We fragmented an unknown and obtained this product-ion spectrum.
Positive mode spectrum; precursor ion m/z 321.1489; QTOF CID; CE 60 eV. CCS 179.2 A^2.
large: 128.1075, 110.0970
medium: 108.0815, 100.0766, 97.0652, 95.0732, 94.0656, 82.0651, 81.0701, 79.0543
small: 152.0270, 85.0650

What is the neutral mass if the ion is [M+H]+? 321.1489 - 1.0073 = 320.1416 Da.
Taking C16H21ClN4O from the 43 candidates at 10 ppm (+3.9 ppm error, RDBE 8).
Taking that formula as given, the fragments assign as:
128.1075 C7H14NO+, loss of C9H8ClN3
110.0970 C7H12N+, loss of C9H10ClN3O
108.0815 C7H10N+, loss of C9H12ClN3O
100.0766 C5H10NO+, loss of C11H12ClN3
97.0652 C6H9O+, loss of C10H13ClN4
95.0732 C6H9N+, loss of C10H13ClN3O
94.0656 C6H8N+, loss of C10H14ClN3O
82.0651 C5H8N+, loss of C11H14ClN3O
81.0701 C6H9+, loss of C10H13ClN4O
The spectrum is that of 1-{[5-(4-chlorophenyl)-4-methyl-4H-1,2,4-triazol-3-yl]methyl}azepan-4-ol, C16H21ClN4O, SMILES Cn1c(CN2CCCC(O)CC2)nnc1-c1ccc(Cl)cc1.
